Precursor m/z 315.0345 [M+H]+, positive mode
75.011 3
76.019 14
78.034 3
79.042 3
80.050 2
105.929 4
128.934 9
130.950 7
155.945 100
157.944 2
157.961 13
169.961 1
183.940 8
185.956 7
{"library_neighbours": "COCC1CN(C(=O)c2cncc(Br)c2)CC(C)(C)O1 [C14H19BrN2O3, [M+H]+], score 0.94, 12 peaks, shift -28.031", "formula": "C12H15BrN2O3", "name": "[(2S,4S)-1-(5-bromopyridine-3-carbonyl)-4-methoxypyrrolidin-2-yl]methanol", "smiles": "c1c(Br)cncc1C(=O)N1CC(OC)CC1CO", "instrument": "Bruker timsTOF Pro 2", "collision_energy": "60 eV", "ccs": "164.1"}
